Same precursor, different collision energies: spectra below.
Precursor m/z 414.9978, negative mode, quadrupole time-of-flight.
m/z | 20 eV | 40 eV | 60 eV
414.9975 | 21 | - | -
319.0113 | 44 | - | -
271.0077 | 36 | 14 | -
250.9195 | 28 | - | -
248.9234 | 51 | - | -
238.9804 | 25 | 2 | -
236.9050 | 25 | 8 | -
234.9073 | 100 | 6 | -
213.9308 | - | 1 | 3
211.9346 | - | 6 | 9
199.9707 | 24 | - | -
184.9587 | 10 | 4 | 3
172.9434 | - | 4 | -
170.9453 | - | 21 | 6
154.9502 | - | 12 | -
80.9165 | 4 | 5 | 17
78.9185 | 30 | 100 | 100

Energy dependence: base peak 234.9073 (C6H4BrO3S-) at low CE -> 78.9185 (Br-) at high CE.
Adduct	[M-H]-
Fragments	248.9234 C7H6BrO3S-; 234.9073 C6H4BrO3S-; 170.9453 C6H4BrO-; 154.9502 C6H4Br-; 78.9185 Br-
Formula	C15H17BrN2O5S
Smiles	COc1ccc(Br)cc1S(=O)(=O)N(C)CC(=O)NCc1ccco1
